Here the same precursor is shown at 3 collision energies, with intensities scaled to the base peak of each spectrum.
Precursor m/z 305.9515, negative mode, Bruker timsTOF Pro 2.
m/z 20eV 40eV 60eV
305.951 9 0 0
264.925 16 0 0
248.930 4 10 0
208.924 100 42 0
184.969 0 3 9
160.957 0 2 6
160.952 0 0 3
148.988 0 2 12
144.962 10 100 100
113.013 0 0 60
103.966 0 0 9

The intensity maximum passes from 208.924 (C6H3Cl2O2S-) at low energy to 144.962 (C6H3Cl2-) at high energy.
ADDUCT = [M-H]-
FRAGMENTS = 208.924 C6H3Cl2O2S-, 144.962 C6H3Cl2-
FORMULA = C9H7Cl2N3O3S
SMILES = O=S(=O)(Nc1nonc1C)c1cc(Cl)cc(Cl)c1
